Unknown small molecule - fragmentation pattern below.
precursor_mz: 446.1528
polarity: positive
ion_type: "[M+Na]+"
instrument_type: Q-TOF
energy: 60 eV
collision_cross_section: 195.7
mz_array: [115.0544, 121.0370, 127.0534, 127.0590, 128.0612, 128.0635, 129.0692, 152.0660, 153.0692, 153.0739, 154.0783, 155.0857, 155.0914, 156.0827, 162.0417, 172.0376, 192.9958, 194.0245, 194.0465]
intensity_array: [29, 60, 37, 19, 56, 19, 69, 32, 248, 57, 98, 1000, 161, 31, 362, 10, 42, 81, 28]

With [M+Na]+ as the ion type, we get M = 446.1528 - 22.9892 = 423.1636.
The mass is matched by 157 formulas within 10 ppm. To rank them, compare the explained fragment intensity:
C19H24F2N5O2P 0.0 ppm, 100%
C20H24ClF2N5O -0.4 ppm, 100%
C18H20F3N7O2 +1.2 ppm, 100%
C23H25N3O3S +4.5 ppm, 100%
Both C23H25N3O3S and C18H20F3N7O2 account for the product ions equally. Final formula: C23H25N3O3S (+4.5 ppm, RDBE 13).
Here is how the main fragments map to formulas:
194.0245 C7H9NNaO2S+, loss of C16H16N2O
155.0857 C12H11+, loss of C11H14N3NaO3S
129.0692 C10H9+, loss of C13H16N3NaO3S
128.0612 C10H8+, loss of C13H17N3NaO3S
121.0370 C4H6N2NaO+, loss of C19H19NO2S
Substructures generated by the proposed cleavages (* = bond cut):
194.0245 *C(=O)CSCC(=O)N(*)C1CC1
155.0857 *C(C)c1cccc2ccccc12
129.0692 *c1cccc2ccccc12
128.0612 *c1cccc2ccccc12
Identified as N-cyclopropyl-2-({[(5-methyl-1,2-oxazol-3-yl)carbamoyl]methyl}sulfanyl)-N-[1-(naphthalen-1-yl)ethyl]acetamide (C23H25N3O3S); SMILES: Cc1cc(NC(=O)CSCC(=O)N(C2CC2)C(C)c2cccc3ccccc23)no1
